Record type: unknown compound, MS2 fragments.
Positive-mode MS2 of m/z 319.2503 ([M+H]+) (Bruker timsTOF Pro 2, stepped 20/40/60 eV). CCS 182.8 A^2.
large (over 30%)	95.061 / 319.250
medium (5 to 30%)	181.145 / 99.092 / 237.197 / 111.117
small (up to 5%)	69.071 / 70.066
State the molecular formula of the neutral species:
C18H30N4O
Elucidated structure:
c1(CN2CCN(C(=O)C3CCC(CC)CC3)CC2)nccn1C
What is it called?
1-[(1-methyl-1H-imidazol-2-yl)methyl]-4-[(1s,4r)-4-ethylcyclohexanecarbonyl]piperazine
